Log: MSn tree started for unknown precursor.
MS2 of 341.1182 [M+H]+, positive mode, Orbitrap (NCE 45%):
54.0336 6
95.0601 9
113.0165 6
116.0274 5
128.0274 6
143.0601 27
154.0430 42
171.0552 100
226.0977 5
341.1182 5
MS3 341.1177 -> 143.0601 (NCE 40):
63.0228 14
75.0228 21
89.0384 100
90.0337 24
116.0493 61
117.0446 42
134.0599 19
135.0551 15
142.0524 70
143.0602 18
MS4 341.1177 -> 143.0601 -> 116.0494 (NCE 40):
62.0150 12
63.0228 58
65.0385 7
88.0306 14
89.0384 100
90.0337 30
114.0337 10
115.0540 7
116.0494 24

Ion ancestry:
C16H17N6OS+ -(C7H10N4OS)-> C9H7N2+ -(CHN)-> C8H6N+
FORMULA	C16H16N6OS
SMILES	Cc1nnc(N2CC(NC(=O)c3cccc(-n4cccn4)c3)C2)s1
